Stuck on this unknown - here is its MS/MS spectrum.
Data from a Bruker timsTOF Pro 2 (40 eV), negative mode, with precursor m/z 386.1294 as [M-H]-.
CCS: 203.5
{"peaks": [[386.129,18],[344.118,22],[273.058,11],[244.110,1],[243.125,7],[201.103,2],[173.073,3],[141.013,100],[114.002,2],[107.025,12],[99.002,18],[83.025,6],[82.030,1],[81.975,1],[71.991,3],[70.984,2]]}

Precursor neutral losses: C2H2O (ketene) to 344.118. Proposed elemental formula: C18H21N5O3S. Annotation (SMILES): CC(=O)Nc1nc(C(=O)Nc2cccc(CN3CCCC3C(N)=O)c2)cs1.
